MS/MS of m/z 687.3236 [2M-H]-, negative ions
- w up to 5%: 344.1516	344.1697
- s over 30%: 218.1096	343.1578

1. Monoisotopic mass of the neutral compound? 344.1649
2. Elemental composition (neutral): C18H21FN4O2
3. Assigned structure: C1(c2nc3c(F)cccc3[nH]2)CCN(C(=O)C2CC(=O)N(C)C2)CC1
4. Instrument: Bruker timsTOF Pro 2
5. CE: 60 eV
6. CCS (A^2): 257.5
